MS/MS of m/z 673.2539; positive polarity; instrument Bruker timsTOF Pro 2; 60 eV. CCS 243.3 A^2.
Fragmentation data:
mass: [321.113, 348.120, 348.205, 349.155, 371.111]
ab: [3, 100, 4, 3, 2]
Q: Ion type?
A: [2M+Na]+
Q: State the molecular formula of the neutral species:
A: C19H19NO4
Q: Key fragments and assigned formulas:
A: 348.120 C19H19NNaO4+
Q: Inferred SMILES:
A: C(NC(=O)C1COc2ccccc2C1)C(C(=O)O)c1ccccc1
